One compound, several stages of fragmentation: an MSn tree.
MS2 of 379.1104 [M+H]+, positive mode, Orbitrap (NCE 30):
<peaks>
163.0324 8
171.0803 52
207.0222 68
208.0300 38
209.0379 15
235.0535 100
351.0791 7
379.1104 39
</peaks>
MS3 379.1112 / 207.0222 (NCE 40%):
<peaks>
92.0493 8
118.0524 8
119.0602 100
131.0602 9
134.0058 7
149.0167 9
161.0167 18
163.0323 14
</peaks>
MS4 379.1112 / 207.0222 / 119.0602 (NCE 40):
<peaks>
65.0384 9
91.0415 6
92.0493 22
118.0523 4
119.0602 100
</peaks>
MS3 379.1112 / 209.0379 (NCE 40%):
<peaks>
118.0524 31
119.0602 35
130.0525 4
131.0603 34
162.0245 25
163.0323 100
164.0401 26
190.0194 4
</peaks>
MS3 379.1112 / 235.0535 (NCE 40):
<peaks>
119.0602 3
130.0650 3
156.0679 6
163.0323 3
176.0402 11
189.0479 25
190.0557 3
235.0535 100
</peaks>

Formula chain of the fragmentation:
C21H19N2O3S+, minus C12H12O gives C9H7N2O2S+, minus C2O2S gives C7H7N2+
C21H19N2O3S+, minus C12H10O gives C9H9N2O2S+
C21H19N2O3S+, minus C10H8O gives C11H11N2O2S+
FORMULA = C21H18N2O3S
SMILES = c12ccccc1cccc2OCCSc1nc2ccccc2n1CC(=O)O
